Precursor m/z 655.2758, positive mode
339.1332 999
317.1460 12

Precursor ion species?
[2M+Na]+
Neutral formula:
C17H20N2O4
Instrument:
Bruker timsTOF Pro 2
Collision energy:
20/40/60 eV combined
CCS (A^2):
233.9
